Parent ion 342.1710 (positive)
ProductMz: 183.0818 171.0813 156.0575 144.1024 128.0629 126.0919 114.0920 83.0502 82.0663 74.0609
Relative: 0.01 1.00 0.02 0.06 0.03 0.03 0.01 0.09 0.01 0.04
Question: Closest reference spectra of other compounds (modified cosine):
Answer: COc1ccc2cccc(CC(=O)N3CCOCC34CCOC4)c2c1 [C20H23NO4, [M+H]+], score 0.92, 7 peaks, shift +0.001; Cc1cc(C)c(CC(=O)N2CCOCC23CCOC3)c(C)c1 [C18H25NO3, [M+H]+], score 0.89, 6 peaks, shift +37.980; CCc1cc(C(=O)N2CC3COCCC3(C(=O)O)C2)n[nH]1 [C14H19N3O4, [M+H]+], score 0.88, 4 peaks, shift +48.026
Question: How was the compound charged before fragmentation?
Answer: [M+H]+
Question: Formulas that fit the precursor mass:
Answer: C20H23NO4 (+3.0 ppm), C18H20FN5O (-4.3 ppm), C15H23F4NO3 (+6.8 ppm); 40 CHNOPSFCl formulas within 10 ppm
Question: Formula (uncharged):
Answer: C20H23NO4
Question: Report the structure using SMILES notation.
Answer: COc1ccc2cccc(CC(=O)N3CCOC4(CCOC4)C3)c2c1
Question: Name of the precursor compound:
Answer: 1-{2,6-dioxa-9-azaspiro[4.5]decan-9-yl}-2-(7-methoxynaphthalen-1-yl)ethan-1-one
Question: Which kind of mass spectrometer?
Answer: Bruker timsTOF Pro 2
Question: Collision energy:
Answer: 40 eV
Question: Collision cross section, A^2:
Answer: 179.3
